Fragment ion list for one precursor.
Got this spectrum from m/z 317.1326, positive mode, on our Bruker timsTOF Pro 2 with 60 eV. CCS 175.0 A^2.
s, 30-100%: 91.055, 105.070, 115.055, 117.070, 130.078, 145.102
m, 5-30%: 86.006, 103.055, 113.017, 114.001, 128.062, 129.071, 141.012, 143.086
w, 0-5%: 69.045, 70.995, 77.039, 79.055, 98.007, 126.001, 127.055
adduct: [M+H]+
formula: C17H20N2O2S
groups: amide, methoxy, benzene ring, thiazole
smiles: COCc1ncsc1C(=O)NC1CC(C)(C)c2ccccc21
